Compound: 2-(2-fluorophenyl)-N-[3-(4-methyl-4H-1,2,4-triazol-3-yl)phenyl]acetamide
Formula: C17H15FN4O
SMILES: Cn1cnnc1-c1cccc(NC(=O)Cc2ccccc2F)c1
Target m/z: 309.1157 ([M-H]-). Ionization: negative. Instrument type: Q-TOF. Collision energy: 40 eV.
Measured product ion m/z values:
strong (>30%): 109.047 [C7H6F-] 289.111 [C17H13N4O-] 233.072
medium (5-30%): 274.084 [C16H10N4O-] 131.038 132.045 [C8H6NO-] 273.079 [C16H9N4O-]
weak (<5%): 246.078
